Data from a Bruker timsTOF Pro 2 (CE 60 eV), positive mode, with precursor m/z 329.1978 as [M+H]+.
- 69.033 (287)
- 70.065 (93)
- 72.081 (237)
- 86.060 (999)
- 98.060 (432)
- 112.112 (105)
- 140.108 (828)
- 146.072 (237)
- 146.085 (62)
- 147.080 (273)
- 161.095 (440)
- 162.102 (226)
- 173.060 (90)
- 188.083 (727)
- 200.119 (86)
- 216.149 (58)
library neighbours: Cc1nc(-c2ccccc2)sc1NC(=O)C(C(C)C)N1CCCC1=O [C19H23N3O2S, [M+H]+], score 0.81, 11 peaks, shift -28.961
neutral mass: 328.1899
candidate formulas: C18H24N4O2 (+1.8 ppm), C10H28N6O4S (+3.8 ppm), C13H24F4N4O (+5.8 ppm), C10H29ClN8S (-5.8 ppm), C16H23F3N4 (+9.3 ppm); 29 CHNOPSFCl formulas within 10 ppm
formula: C18H24N4O2
fragments: 188.083 C10H10N3O+, 140.108 C8H14NO+, 86.060 C4H8NO+
smiles: N(C(=O)C(C(C)C)N1CCCC1=O)c1ccc2c(c1)nc(C)n2C
